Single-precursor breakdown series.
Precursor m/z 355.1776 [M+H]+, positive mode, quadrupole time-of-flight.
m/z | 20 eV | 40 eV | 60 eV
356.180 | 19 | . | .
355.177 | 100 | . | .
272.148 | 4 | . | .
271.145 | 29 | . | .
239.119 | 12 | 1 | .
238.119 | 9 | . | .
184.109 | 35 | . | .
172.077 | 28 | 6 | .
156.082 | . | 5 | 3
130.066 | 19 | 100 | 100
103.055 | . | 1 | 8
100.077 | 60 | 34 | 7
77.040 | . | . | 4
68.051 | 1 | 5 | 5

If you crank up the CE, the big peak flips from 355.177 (C19H23N4O3+) to 130.066 (C9H8N+).
Which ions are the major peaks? 271.145 C16H19N2O2+; 239.119 C15H15N2O+; 184.109 C8H14N3O2+; 172.077 C11H10NO+; 130.066 C9H8N+; 100.077 C5H10NO+
Which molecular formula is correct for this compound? C19H22N4O3
Structure, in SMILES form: COC1CC(c2nnc(C)o2)N(C(=O)CCn2ccc3ccccc32)C1
